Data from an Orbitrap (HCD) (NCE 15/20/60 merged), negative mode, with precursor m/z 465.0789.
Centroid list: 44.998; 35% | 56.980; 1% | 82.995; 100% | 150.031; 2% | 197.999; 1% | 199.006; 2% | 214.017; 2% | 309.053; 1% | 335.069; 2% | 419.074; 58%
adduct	[M+HCOO]-
fragments	82.995 C4H3S-
formula	C19H20N2O5S2
smiles	O=C(NC1CC2CC1CN2S(=O)(=O)c1ccc2c(c1)OCCO2)c1cccs1
